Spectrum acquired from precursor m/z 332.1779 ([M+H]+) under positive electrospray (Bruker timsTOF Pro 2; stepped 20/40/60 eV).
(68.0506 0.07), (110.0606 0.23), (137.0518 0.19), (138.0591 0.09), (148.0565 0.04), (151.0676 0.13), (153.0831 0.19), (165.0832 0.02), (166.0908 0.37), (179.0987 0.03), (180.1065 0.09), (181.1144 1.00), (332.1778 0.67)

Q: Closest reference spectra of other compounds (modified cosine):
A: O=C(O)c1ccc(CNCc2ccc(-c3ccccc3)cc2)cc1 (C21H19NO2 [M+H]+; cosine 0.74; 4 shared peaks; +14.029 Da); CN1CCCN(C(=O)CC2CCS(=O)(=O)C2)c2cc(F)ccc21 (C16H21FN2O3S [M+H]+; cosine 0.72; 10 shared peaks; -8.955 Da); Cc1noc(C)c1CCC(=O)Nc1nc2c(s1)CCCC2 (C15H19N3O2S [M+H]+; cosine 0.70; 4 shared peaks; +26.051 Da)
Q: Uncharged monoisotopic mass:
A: 331.1696
Q: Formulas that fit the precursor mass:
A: C18H22FN3O2 (+3.1 ppm), C15H26FN3O2S (-7.1 ppm), C13H20F3N7 (-7.9 ppm), C8H26FN9S2 (-9.2 ppm); 36 CHNOPSFCl formulas within 10 ppm
Q: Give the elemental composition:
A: C18H22FN3O2
Q: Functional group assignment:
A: amide, aniline nitrogen, benzene ring, aryl fluoride
Q: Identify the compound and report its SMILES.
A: Cc1noc(C)c1CCC(=O)N1CCCN(C)c2ccc(F)cc21
